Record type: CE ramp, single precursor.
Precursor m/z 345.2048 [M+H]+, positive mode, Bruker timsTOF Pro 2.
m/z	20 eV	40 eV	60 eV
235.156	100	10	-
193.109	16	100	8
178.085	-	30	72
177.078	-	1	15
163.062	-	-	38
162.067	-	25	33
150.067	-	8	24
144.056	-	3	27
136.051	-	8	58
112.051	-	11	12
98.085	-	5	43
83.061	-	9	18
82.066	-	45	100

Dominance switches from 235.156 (C12H19N4O+) to 82.066 (C5H8N+) across the collision energy range.
What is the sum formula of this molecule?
C17H24N6O2
Tentative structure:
CC(C)Oc1nccnc1N1CCN(C)C(c2nc(C3CC3)no2)C1
